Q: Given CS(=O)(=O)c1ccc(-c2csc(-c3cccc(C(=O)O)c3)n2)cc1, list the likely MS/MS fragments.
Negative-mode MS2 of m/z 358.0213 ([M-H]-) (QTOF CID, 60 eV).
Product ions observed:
+++ [> 30 %] at m/z 78.985 [CH3O2S-]; 235.046.
++ [5–30 %] at m/z 134.006; 147.998; 251.038.
+ [≤ 5 %] at m/z 251.032.
CCS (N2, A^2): 207.1
